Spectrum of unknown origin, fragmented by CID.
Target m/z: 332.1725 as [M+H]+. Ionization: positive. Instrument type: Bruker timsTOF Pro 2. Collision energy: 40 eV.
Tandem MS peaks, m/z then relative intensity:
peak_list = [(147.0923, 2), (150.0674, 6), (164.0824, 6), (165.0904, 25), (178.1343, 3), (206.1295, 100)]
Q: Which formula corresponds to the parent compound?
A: C16H21N5O3
Q: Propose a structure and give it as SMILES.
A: CCC(C(=O)Nc1cc(C)on1)N1CCc2nn(C)c(=O)cc2C1
